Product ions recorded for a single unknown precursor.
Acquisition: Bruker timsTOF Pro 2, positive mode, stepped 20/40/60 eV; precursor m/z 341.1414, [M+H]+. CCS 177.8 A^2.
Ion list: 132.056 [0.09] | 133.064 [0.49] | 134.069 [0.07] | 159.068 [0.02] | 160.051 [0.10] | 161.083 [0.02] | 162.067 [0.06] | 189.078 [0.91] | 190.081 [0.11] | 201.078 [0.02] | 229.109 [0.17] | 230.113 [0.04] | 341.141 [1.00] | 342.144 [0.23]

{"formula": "C18H17FN4O2", "smiles": "c12cc(C(=O)N3CCC(Oc4ccc(F)cc4)C3)cnc1n(C)cn2"}
